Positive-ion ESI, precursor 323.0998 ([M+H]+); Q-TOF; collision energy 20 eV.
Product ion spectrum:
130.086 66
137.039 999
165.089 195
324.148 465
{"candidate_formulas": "C14H24ClO2PS (+0.6 ppm), C16H13F3N2O2 (-1.2 ppm), C11H19N2O7P (-1.4 ppm); 72 CHNOPSFCl formulas within 10 ppm", "formula": "C16H13F3N2O2", "fragments": "137.039 C8H6FO+", "smiles": "CC(=O)Nc1cc(F)c(F)cc1NC(=O)c1ccc(F)cc1C", "name": "N-(2-acetamido-4,5-difluorophenyl)-4-fluoro-2-methylbenzamide"}
